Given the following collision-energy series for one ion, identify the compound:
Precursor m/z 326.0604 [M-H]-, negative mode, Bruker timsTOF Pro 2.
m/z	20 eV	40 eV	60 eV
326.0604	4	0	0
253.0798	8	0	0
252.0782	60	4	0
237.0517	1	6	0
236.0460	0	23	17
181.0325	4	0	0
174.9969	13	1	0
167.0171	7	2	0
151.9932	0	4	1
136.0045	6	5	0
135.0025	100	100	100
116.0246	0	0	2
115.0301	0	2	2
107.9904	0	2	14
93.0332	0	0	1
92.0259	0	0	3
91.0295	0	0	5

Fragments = 174.9969 C8H3N2OS-; 135.0025 C6H3N2S-; 107.9904 C5H2NS-
Formula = C16H13N3O3S
Smiles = COc1ccc(C(=O)NC(=O)CSc2cc(C#N)ccn2)cc1
Name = 2-[(4-cyanopyridin-2-yl)sulfanyl]-N-(4-methoxybenzoyl)acetamide
